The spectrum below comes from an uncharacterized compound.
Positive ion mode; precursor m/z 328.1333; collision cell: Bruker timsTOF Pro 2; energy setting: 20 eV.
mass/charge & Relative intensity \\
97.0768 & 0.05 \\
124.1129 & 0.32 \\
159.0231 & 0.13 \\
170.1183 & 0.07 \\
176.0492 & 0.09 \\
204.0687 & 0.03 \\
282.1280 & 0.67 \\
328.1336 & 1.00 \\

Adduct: [M+H]+
Precursor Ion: C14H22N3O4S+
Fragments: 282.1280 C13H20N3O2S+, 170.1183 C9H16NO2+, 124.1129 C8H14N+
Neutral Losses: CH2O2 (formic acid (or H2O + CO)) to 282.1280
Formula: C14H21N3O4S
Rdbe: 6
Smiles: Cc1n[nH]c(C)c1S(=O)(=O)N1C(C(=O)O)CC2CCCCC21
